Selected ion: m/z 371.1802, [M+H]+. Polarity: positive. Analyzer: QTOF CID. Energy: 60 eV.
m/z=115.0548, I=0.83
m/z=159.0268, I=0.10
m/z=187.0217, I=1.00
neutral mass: 370.1715
candidate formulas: C29H22 (+2.1 ppm), C19H20F2N6 (+3.2 ppm), C21H26N2O2S (+3.8 ppm), C10H24ClFN10O2 (-7.3 ppm), C12H26N4O9 (+8.0 ppm); 73 CHNOPSFCl formulas within 10 ppm
formula: C21H26N2O2S
fragments: 187.0217 C11H7OS+; 159.0268 C10H7S+
rdbe: 10
groups: amide; tertiary amine; benzene ring; piperidine; morpholine; thiophene
smiles: CC1CN(C2CCN(C(=O)c3ccc(-c4ccccc4)s3)CC2)CCO1
